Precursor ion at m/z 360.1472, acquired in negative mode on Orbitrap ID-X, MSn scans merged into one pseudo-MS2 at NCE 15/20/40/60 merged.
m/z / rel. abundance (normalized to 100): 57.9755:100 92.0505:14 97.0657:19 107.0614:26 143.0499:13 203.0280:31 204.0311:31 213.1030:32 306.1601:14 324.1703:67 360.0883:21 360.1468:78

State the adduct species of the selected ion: [M+Cl]-. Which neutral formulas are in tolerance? C12H28N3O5P (+3.5 ppm), C19H23N3O2 (-3.8 ppm), C15H19N9 (+4.5 ppm); 15 CHNOPSFCl formulas within 5 ppm. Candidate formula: C19H23N3O2. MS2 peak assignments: 324.1703 C19H22N3O2-; 306.1601 C19H20N3O-; 213.1030 C13H13N2O-; 143.0499 C10H7O-; 107.0614 C6H7N2-; 97.0657 C6H9O-; 92.0505 C6H6N-. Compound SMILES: Nc1ccccc1NC(=O)CCCCCC(=O)Nc1ccccc1.
